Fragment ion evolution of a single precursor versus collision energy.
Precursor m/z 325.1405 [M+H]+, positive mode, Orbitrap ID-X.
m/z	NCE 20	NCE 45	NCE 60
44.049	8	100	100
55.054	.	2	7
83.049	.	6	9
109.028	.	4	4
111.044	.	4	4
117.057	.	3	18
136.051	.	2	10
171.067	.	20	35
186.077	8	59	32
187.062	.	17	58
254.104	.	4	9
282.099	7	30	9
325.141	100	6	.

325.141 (C16H17N6O2+) dominates at low energy and 44.049 (C2H6N+) at high energy.
{"fragments": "282.099 C14H12N5O2+, 186.077 C9H8N5+, 44.049 C2H6N+", "formula": "C16H16N6O2", "smiles": "c1cnn(-c2cc(-c3noc(C45CNCC4COC5)n3)ccn2)c1", "name": "rac-4-{5-[(3aR,6aR)-hexahydro-1H-furo[3,4-c]pyrrol-3a-yl]-1,2,4-oxadiazol-3-yl}-2-(1H-pyrazol-1-yl)pyridine"}
